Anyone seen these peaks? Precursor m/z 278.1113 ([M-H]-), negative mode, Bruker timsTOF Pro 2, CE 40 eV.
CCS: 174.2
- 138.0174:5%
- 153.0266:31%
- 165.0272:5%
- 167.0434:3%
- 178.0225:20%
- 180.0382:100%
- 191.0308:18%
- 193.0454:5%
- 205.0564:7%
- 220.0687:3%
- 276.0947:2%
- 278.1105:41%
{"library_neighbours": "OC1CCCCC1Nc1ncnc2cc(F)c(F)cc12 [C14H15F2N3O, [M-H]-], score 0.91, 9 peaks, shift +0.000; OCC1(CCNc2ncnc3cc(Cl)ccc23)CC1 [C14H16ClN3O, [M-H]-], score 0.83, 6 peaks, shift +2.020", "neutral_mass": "279.1183", "formula": "C14H15F2N3O", "fragments": "180.0382 C8H4F2N3-; 178.0225 C8H2F2N3-; 165.0272 C8H3F2N2-", "smiles": "Fc1cc2ncnc(NCC3CCCOC3)c2cc1F"}
